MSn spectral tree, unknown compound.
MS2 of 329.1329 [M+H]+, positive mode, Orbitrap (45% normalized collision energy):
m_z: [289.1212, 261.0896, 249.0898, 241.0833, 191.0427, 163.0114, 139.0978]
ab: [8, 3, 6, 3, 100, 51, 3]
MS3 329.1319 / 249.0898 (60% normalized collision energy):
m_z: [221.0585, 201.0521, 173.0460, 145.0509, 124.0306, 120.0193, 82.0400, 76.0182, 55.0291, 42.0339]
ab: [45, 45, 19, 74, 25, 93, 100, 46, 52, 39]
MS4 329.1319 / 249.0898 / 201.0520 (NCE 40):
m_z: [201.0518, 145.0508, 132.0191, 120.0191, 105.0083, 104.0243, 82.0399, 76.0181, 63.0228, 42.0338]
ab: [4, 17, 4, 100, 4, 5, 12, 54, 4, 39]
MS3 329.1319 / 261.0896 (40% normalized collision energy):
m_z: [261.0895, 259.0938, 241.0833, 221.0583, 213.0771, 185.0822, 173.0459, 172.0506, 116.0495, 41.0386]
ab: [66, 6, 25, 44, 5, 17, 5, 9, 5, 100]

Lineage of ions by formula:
C13H16F3N6O+, minus C3H6F2 gives C10H10FN6O+, minus C2H5F gives C8H5N6O+
C13H16F3N6O+, minus C2H6F2 gives C11H10FN6O+
Formula: C13H15F3N6O
Smiles: CCn1cc(C(=O)Nc2nnc(C)n2C2CC2)c(C(F)(F)F)n1
